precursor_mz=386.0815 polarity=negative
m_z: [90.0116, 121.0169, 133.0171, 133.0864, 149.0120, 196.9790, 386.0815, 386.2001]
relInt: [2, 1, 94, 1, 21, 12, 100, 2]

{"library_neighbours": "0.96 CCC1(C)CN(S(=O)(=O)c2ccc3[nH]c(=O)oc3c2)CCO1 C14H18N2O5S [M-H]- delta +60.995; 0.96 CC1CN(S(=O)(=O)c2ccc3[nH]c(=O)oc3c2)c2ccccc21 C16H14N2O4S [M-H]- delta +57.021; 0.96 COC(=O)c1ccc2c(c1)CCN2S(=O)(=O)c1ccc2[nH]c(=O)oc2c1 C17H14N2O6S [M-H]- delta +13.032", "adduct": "[M-H]-", "formula": "C18H17N3O5S", "precursor_ion": "C18H16N3O5S-", "smiles": "c12ccc(NS(=O)(=O)c3ccc4[nH]c(=O)oc4c3)cc1nc(C(C)(C)C)o2", "instrument": "Bruker timsTOF Pro 2", "collision_energy": "20/40/60 eV combined", "ccs": "192.6"}
